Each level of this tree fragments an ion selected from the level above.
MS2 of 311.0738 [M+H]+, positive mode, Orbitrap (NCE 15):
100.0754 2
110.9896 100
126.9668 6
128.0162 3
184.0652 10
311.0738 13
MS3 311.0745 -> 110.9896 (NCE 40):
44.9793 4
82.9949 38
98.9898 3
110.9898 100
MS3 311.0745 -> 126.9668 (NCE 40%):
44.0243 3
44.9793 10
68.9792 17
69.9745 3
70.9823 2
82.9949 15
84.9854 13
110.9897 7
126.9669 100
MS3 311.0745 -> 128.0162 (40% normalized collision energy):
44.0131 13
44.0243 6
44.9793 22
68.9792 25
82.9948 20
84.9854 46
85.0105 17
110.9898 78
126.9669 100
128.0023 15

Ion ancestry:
C11H15N6OS2+ -(C6H12N6S)-> C5H3OS+
C11H15N6OS2+ -(C6H9N5S)-> C5H6NOS+
- Write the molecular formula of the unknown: C11H14N6OS2
- Annotation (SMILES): n1nn(CCCC)nc1NC(=S)NC(=O)c1cccs1
